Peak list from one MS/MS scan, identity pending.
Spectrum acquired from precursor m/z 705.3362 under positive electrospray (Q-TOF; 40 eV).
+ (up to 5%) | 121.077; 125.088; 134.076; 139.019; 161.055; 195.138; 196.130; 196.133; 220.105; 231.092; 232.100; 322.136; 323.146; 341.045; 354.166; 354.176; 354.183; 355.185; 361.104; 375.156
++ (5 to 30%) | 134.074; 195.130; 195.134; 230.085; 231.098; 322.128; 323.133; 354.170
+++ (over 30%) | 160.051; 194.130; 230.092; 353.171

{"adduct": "[2M+H]+", "formula": "C18H20N6O2", "smiles": "CN1C(=O)CCC(C(=O)Nc2nc3ccccc3[nH]2)C1c1ccnn1C"}
